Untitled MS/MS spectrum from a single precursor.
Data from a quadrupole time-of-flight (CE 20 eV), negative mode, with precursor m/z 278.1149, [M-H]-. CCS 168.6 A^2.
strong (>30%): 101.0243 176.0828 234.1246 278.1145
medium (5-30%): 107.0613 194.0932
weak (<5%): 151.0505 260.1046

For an [M-H]- ion, the uncharged species has mass 278.1149 + 1.0073 = 279.1222 Da.
Q: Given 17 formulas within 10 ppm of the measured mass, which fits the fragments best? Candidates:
C13H17N3O4 +1.0 ppm, 100%
C8H18ClN7O2 +4.0 ppm, 100%
C11H22NO5P -5.0 ppm, 100%
Candidate C13H17N3O4 preferred (+1.0 ppm, RDBE 7); candidates such as C8H18ClN7O2 achieve the same coverage only with more heteroatom kinds.
The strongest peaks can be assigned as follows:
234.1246 C12H16N3O2-, loss of carbon dioxide (CO2)
194.0932 C9H12N3O2-, loss of C4H4O2
176.0828 C9H10N3O-, loss of C4H6O3
107.0613 C6H7N2-, loss of C7H9NO4
101.0243 C4H5O3-, loss of C9H11N3O
Compound: 2-[4-(5-cyclopropyl-1H-pyrazole-3-carbonyl)morpholin-3-yl]acetic acid. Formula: C13H17N3O4. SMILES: O=C(O)CC1COCCN1C(=O)c1cc(C2CC2)[nH]n1.
